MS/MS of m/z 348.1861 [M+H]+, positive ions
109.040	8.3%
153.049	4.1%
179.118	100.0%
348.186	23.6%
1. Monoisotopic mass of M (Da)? 347.1780
2. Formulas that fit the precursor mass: C11H24F3N5O4 (+2.3 ppm), C17H25N5OS (+2.4 ppm), C9H21F4N9O (-4.9 ppm), C9H24ClF2N9O (+8.0 ppm), C10H26FN5O7 (-8.1 ppm); 34 CHNOPSFCl formulas within 10 ppm
3. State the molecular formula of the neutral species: C17H25N5OS
4. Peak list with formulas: 179.118 C10H15N2O+, 153.049 C7H9N2S+, 109.040 C5H5N2O+
5. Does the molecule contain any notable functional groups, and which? amide; pyrazole; thiazole
6. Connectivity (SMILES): CCC(CC)n1ncc(C(=O)NC2CCc3nc(N)sc3C2)c1C
7. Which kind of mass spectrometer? Bruker timsTOF Pro 2
8. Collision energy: 20 eV
9. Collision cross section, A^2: 197.2
